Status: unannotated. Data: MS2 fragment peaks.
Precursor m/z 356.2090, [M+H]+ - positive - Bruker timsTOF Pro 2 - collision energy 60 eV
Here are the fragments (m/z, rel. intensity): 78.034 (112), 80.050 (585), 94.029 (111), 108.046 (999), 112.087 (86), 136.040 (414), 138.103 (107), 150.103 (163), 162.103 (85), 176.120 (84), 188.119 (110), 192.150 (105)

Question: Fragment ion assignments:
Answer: 136.040 C7H6NO2+; 108.046 C6H6NO+; 80.050 C5H6N+
Question: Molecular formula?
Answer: C19H25N5O2
Question: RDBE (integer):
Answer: 10
Question: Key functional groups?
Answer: amide, pyrrolidine
Question: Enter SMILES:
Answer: CC(C)c1n[nH]c(C2CN(C(=O)c3ncoc3C3CC3)CC2C2CC2)n1
